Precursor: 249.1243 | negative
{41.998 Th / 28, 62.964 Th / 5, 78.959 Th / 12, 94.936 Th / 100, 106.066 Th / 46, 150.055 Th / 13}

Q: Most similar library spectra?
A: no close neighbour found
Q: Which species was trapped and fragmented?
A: [M-H]-
Q: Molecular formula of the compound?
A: C13H18N2O3
Q: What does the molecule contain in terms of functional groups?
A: carboxylic acid, urea, benzene ring
Q: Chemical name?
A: 3-[(tert-butylcarbamoyl)amino]-4-methylbenzoic acid
Q: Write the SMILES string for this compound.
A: Cc1ccc(C(=O)O)cc1NC(=O)NC(C)(C)C
Q: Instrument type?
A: Orbitrap ID-X
Q: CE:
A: NCE 60
